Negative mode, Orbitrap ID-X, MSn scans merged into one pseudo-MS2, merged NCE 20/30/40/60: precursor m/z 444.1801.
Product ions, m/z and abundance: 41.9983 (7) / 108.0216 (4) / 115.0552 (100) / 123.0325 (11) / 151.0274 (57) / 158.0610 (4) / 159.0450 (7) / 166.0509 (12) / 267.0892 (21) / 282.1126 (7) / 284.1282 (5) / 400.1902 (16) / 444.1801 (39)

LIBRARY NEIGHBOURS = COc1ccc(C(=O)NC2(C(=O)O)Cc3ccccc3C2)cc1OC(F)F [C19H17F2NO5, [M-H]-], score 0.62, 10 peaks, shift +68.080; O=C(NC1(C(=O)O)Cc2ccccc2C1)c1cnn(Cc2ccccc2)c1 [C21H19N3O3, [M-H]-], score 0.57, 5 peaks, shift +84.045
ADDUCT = [M-H]-
FORMULA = C27H27NO5
FRAGMENTS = 400.1902 C26H26NO3-, 267.0892 C16H13NO3-, 115.0552 C9H7-
NEUTRAL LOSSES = CO2 (carbon dioxide) to 400.1902
SMILES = COc1ccc(C(=O)NC2(C(=O)O)Cc3ccccc3C2)cc1OCCc1cccc(C)c1
